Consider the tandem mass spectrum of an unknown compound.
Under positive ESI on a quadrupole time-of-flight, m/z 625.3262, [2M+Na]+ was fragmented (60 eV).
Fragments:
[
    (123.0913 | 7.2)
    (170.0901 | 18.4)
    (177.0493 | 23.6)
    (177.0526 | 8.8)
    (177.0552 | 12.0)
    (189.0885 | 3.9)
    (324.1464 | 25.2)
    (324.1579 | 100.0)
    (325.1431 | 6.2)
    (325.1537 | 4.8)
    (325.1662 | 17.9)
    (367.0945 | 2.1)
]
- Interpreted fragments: 324.1579 C18H23NNaO3+; 177.0526 C8H10NaO3+
- Propose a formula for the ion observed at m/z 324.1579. C18H23NNaO3+
- Elemental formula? C18H23NO3
- Functional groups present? carboxylic acid; amide; benzene ring
- Annotation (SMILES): O=C(O)C1CCCC(C(=O)NCc2ccc(C3CC3)cc2)C1
- Which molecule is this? 3-{[(4-cyclopropylphenyl)methyl]carbamoyl}cyclohexane-1-carboxylic acid
